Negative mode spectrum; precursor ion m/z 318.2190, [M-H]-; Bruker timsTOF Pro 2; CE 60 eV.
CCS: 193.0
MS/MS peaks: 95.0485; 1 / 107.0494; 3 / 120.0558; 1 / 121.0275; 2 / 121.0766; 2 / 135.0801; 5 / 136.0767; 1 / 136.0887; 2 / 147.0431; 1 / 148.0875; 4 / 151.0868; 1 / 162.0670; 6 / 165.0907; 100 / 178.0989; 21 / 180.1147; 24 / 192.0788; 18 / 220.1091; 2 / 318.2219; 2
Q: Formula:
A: C18H29N3O2
Q: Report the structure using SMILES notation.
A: CC1CCCC(CC(=O)Nc2cc(C3CCCOC3)nn2C)C1
